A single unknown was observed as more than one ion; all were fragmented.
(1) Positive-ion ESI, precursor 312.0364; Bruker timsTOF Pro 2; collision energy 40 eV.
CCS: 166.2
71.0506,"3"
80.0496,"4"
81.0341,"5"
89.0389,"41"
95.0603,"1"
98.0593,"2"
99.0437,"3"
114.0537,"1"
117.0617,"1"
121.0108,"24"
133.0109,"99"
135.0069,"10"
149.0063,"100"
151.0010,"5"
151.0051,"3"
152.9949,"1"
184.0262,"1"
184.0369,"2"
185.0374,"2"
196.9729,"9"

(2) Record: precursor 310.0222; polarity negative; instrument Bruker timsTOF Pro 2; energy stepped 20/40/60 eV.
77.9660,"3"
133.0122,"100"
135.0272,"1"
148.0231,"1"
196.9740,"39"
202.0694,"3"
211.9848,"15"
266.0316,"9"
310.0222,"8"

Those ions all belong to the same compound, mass 311.0291 from 312.0364 as [M+H]+, 311.0295 from 310.0222 as [M-H]-.
{"formula": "C13H13NO4S2", "fragments": "from the [M+H]+ precursor, 196.9729 C8H5O2S2+; 133.0109 C8H5S+; 81.0341 C5H5O+; 80.0496 C5H6N+; 71.0506 C4H7O+", "smiles": "O=C(O)C1CC(NS(=O)(=O)c2csc3ccccc23)C1"}
